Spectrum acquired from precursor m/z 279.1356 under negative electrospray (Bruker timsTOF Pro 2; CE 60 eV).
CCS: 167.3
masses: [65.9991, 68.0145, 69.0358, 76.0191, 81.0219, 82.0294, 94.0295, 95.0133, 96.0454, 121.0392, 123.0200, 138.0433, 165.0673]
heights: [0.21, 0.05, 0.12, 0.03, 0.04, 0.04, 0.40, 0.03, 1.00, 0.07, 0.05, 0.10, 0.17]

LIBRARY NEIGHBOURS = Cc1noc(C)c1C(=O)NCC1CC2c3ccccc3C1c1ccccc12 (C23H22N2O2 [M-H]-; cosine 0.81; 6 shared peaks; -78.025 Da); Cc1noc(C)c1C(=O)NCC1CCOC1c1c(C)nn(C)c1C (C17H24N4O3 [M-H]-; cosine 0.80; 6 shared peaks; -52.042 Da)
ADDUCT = [M-H]-
NEUTRAL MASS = 280.1423
CANDIDATE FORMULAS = C14H20N2O4 (+2.0 ppm), C7H17F5N6 (-2.2 ppm), C12H25FN2S2 (-5.1 ppm), C14H23ClF2O (+8.3 ppm); 18 CHNOPSFCl formulas within 10 ppm
FORMULA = C14H20N2O4
PRECURSOR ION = C14H19N2O4-
FRAGMENTS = 165.0673 C8H9N2O2-; 138.0433 C6H6N2O2-; 96.0454 C5H6NO-; 94.0295 C5H4NO-; 69.0358 C4H5O-
RDBE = 6
SMILES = n1oc(C)c(C(=O)N2C(C)CCC(C(=O)O)C2C)c1C
